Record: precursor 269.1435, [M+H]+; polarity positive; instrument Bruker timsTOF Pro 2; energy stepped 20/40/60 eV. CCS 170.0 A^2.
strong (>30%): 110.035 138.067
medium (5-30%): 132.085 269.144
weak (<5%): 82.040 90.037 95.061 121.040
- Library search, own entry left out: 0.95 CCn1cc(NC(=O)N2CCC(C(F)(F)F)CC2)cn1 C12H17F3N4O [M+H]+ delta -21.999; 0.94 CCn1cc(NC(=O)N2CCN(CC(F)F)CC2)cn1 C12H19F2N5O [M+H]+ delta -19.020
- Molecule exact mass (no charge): 268.1358
- What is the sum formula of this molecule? C12H20N4OS
- Assign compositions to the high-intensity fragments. 138.067 C6H8N3O+, 132.085 C6H14NS+, 110.035 C4H4N3O+, 82.040 C3H4N3+
- Compound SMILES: CCn1cc(NC(=O)N2CC(C)SC(C)C2)cn1
